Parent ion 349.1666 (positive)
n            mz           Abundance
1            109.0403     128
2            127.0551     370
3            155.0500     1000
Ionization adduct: [M+H]+. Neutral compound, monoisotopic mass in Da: 348.1586. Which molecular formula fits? C20H20N4O2. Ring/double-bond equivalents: 13. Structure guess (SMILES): c1ccc2cccc(C(=O)N3CCN(C(=O)c4c[nH]c(C)n4)CC3)c2c1. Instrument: Bruker timsTOF Pro 2. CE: 40 eV. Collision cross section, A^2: 183.6.
